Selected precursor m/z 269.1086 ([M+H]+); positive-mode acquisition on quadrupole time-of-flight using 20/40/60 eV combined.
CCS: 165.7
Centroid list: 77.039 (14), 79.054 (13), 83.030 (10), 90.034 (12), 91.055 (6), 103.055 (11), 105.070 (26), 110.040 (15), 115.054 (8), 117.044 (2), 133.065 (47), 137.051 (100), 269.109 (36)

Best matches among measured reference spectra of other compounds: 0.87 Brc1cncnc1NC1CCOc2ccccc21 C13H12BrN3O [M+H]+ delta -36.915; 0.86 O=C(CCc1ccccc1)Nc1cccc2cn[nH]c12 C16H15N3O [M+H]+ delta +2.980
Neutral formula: C16H13FN2O
Enter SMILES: N#Cc1ccc(NC2c3ccccc3CC2O)c(F)c1
